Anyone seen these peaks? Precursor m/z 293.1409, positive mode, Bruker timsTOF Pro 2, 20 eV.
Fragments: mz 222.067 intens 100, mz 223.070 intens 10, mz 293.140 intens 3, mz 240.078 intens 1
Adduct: [M+H-H2O]+
Neutral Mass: 310.1448
Formula: C16H23ClN2O2
Smiles: COc1ccc(CC(=O)N2CCCC(C(C)N)C2)c(Cl)c1
